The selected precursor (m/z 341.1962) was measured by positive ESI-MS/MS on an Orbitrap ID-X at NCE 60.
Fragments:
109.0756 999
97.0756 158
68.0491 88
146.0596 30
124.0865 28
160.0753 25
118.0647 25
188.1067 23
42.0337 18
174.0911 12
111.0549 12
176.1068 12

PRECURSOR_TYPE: [M+H]+
Candidate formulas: C14H25ClN8 (-0.4 ppm), C11H28N6O4S (-1.0 ppm), C19H24N4O2 (-2.9 ppm); 21 CHNOPSFCl formulas within 5 ppm
Q: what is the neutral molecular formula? C19H24N4O2
Peak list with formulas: 146.0596 C9H8NO+; 109.0756 C6H9N2+; 97.0756 C5H9N2+
Moieties: amide, benzene ring, indole, pyrazole
Structure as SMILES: Cc1n[nH]c(C)c1CNC(=O)COc1cccc2c1ccn2C(C)C
